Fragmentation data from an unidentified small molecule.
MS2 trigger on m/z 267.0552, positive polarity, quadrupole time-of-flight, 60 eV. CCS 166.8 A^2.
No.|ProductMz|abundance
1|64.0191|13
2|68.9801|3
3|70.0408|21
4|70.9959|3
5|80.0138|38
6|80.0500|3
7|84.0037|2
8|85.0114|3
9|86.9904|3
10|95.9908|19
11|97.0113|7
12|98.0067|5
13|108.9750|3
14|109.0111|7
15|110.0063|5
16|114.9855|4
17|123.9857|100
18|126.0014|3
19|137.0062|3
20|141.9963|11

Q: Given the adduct [M+H]+, what is the neutral mass? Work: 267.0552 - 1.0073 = 266.0479 Da.
37 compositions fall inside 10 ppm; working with C10H10N4O3S (+2.1 ppm; RDBE 8).
My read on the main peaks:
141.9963 C5H4NO2S+, loss of C5H7N3O
123.9857 C5H2NOS+, loss of C5H9N3O2
110.0063 C5H4NS+, loss of C5H7N3O3
98.0067 C4H4NS+, loss of C6H7N3O3
95.9908 C4H2NS+, loss of C6H9N3O3
85.0114 C4H5S+, loss of C6H6N4O3
70.0408 C2H4N3+, loss of C8H7NO3S
Bond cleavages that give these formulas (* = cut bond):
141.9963 *Nc1cc(C(=O)O)cs1
98.0067 *Nc1cc(*)cs1
95.9908 *Nc1cc(*)cs1
85.0114 *c1csc(*)c1
Spectrum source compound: O=C(O)c1csc(NC(=O)CCn2cncn2)c1, C10H10N4O3S.
